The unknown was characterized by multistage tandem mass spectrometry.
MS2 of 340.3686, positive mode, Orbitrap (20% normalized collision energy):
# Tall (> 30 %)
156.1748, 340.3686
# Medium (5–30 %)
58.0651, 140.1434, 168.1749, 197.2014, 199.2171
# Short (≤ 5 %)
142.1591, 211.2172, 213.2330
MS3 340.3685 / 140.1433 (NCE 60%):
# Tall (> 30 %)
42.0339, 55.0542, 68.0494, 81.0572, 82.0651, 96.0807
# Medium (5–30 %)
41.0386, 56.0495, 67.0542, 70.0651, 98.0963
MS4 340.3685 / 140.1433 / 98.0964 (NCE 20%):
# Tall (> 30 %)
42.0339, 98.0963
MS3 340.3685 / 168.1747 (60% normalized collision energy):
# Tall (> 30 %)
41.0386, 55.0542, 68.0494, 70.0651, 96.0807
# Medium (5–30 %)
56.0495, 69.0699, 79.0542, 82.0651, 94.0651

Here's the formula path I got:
C21H46N3+, minus C12H28N2 gives C9H18N+, minus C3H6 gives C6H12N+
C21H46N3+, minus C10H24N2 gives C11H22N+
What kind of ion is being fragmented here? [M+H]+. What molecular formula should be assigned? C21H45N3. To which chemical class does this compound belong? Organoheterocyclic compounds / Diazinanes. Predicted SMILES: CCCCC(CC)CN1CN(CC(CC)CCCC)CC(C)(N)C1. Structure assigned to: hexetidine.
